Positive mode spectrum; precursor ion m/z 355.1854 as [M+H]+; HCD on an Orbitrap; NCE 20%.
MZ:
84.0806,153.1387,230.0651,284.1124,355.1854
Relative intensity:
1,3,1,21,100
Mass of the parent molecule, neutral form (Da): 354.1780
Elemental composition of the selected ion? C16H22F3N6+
What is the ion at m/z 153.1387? C9H17N2+
From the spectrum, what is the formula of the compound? C16H21F3N6
Deduced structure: Cc1cc(N2CCCC(N3CCCC3)C2)n2nc(C(F)(F)F)nc2n1
